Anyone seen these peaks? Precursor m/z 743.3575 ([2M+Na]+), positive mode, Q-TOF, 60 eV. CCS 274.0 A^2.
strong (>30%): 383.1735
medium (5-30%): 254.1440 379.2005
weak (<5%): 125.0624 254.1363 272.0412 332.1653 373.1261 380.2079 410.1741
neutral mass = 360.1838
formula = C23H24N2O2
precursor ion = C46H48N4NaO4+
smiles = O=C1NCC(C(=O)N2CC(c3ccccc3)C3CCCC32)c2ccccc21
